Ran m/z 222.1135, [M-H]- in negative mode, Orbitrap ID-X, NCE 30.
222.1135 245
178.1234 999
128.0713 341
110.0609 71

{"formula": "C12H17NO3", "precursor_ion": "C12H16NO3-", "fragments": "178.1234 C11H16NO-; 128.0713 C6H10NO2-; 110.0609 C6H8NO-", "neutral_losses": "CO2 (carbon dioxide) to 178.1234", "groups": "carboxylic acid, amide, piperidine", "smiles": "O=C(O)C1CCCN(C(=O)C2CC=CC2)C1"}
